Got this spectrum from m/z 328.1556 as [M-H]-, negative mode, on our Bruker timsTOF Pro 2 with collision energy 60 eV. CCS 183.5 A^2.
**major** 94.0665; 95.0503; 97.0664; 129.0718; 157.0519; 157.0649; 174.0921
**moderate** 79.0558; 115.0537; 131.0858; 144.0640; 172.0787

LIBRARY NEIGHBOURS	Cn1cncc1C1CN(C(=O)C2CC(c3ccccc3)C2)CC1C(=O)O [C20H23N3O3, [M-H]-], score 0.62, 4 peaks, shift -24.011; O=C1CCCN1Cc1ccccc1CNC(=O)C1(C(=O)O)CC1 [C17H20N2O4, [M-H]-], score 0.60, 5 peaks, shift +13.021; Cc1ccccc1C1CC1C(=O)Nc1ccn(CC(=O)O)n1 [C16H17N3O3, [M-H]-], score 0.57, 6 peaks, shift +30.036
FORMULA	C19H23NO4
FRAGMENTS	174.0921 C11H12NO-; 157.0649 C11H9O-; 129.0718 C10H9-; 97.0664 C6H9O-; 95.0503 C6H7O-
RDBE	9
SMILES	O=C(N1CC2COCCC2(C(=O)O)C1)C1(Cc2ccccc2)CC1
NAME	(3aS,7aS)-2-(1-benzylcyclopropanecarbonyl)-octahydropyrano[3,4-c]pyrrole-7a-carboxylic acid
